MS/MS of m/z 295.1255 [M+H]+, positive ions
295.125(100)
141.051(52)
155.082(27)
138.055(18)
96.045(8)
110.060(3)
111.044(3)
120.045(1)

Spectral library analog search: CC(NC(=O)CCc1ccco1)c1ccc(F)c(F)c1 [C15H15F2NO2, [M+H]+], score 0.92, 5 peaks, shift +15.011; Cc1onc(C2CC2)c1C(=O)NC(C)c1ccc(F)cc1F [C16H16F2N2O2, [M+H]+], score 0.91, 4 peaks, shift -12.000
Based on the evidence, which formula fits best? C15H16F2N2O2
Annotation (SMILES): c1cc(C(C)NC(=O)c2c(CC)noc2C)cc(F)c1F
Instrument: Bruker timsTOF Pro 2
CE: 20 eV
CCS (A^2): 170.5
